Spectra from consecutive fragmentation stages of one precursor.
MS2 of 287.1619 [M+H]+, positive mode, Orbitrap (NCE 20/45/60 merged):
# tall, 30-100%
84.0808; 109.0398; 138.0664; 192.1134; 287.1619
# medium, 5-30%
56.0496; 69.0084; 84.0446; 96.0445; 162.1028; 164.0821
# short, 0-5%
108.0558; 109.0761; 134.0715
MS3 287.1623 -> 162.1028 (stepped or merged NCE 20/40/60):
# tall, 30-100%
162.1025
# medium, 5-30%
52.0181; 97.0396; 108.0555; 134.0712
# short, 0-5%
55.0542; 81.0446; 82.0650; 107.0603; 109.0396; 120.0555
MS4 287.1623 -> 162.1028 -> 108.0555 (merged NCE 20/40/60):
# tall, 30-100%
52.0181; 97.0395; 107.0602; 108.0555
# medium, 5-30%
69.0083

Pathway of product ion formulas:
C14H19N6O+ -(C5H7N3O)-> C9H12N3+ -(C4H6)-> C5H6N3+
1. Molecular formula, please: C14H18N6O
2. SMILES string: Cc1cc(=O)[nH]c(N2CCCC(Nc3cnccn3)C2)n1
